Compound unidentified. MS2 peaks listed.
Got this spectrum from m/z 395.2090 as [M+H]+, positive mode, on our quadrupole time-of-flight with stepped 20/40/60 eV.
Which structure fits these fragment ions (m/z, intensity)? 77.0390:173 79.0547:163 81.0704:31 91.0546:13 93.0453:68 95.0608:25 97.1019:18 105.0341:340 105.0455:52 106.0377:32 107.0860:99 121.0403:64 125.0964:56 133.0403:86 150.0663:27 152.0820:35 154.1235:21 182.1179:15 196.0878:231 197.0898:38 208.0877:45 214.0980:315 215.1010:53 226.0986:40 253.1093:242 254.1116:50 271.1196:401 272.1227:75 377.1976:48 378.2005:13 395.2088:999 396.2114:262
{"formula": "C22H26N4O3", "groups": "amide, benzene ring, pyridine", "smiles": "C1CCCC1CCC(=O)NCC(=O)Nc1ccc(NC(=O)c2ccccc2)nc1"}
